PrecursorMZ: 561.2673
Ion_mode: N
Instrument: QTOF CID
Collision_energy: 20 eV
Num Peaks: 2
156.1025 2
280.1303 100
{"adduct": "[2M-H]-", "formula": "C13H19N3O4", "precursor_ion": "C26H37N6O8-", "smiles": "O=C(O)Cn1ccc(NC(=O)CCC2CCOCC2)n1"}
